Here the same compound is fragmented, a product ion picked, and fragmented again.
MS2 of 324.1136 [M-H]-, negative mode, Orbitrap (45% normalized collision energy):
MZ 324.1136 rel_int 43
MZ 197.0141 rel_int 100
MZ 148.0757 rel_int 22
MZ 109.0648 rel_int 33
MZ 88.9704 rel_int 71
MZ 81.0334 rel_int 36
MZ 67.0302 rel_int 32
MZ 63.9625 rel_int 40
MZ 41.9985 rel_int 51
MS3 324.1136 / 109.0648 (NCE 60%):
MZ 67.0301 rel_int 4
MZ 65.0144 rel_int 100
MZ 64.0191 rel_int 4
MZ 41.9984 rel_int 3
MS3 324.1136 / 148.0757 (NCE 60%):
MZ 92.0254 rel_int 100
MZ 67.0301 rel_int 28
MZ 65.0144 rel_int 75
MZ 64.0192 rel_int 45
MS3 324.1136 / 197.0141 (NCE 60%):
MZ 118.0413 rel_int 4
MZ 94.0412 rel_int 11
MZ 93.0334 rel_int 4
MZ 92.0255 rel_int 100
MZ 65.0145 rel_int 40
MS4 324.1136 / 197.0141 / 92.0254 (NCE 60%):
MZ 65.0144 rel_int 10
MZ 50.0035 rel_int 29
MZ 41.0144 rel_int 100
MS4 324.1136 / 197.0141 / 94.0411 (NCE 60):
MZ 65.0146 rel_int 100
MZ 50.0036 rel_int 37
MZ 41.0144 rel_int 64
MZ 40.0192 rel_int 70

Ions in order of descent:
C13H18N5O3S-, minus C8H11N2O3S gives C5H7N3-
{"formula": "C13H19N5O3S", "smiles": "CCn1nccc1NS(=O)(=O)c1cnn2c1OCC(C)(C)C2", "name": "N-(1-ethyl-1H-pyrazol-5-yl)-6,6-dimethyl-5H,6H,7H-pyrazolo[3,2-b][1,3]oxazine-3-sulfonamide"}
